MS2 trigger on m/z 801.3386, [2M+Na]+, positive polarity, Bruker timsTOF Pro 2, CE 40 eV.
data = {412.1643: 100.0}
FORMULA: C23H23N3O3
FRAGMENTS: 412.1643 C23H23N3NaO3+
